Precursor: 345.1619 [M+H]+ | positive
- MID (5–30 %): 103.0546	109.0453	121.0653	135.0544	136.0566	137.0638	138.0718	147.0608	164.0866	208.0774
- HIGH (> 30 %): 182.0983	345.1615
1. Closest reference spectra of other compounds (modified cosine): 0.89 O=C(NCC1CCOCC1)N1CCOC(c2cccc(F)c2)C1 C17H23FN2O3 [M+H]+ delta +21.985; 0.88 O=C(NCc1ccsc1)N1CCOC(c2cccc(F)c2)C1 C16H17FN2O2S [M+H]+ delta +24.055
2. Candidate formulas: C13H27Cl2FN4O (+0.1 ppm), C12H27ClFN4O2P (+0.6 ppm), C19H21FN2O3 (+2.9 ppm); 62 CHNOPSFCl formulas within 10 ppm
3. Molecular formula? C19H21FN2O3
4. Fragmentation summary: 208.0774 C11H11FNO2+; 182.0983 C10H13FNO+; 164.0866 C10H11FN+; 138.0718 C8H9FN+; 109.0453 C7H6F+
5. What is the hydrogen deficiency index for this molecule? 10
6. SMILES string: O=C(NCCc1cccc(O)c1)N1CCOC(c2cccc(F)c2)C1
7. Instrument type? Bruker timsTOF Pro 2
8. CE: 20/40/60 eV combined
9. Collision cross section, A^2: 180.6
